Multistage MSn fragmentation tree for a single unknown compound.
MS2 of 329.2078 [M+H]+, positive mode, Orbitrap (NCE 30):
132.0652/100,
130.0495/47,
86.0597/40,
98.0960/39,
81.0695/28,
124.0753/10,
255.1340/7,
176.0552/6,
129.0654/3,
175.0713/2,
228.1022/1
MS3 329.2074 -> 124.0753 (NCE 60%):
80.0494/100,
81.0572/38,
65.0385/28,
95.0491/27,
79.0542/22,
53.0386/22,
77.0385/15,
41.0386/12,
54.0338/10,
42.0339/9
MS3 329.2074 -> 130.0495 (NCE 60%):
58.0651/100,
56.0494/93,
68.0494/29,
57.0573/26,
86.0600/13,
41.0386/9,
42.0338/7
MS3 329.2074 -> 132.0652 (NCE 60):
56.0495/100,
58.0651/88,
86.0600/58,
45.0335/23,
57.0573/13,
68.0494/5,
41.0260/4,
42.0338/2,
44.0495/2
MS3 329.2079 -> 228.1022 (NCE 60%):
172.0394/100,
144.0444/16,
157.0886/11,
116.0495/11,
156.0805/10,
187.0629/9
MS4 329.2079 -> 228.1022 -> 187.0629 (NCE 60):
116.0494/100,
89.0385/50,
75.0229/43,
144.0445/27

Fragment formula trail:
C16H29N2O5+ -(C9H19NO4)-> C7H10NO+
C16H29N2O5+ -(C11H21NO2)-> C5H8NO3+
C16H29N2O5+ -(C11H19NO2)-> C5H10NO3+
MolecularFormula: C16H28N2O5
Structure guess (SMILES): CCCCOC1CC(NC(=O)N2CCOC(C(=O)O)C2)C1(C)C
